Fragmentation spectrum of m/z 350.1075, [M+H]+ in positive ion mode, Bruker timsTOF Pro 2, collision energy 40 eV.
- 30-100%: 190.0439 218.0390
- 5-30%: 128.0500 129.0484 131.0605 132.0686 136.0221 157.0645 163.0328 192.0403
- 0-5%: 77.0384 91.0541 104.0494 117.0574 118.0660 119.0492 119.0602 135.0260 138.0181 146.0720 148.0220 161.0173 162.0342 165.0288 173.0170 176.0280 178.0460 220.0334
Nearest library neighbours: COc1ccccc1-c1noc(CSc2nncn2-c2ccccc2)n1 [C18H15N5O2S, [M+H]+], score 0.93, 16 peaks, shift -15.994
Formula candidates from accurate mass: C12H14F3N5O4 (+1.2 ppm), C18H15N5OS (+1.4 ppm), C13H15F4N5S (+5.1 ppm); 84 CHNOPSFCl formulas within 10 ppm
Proposed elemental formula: C18H15N5OS
What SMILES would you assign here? Cc1ccc(-c2noc(CSc3nncn3-c3ccccc3)n2)cc1
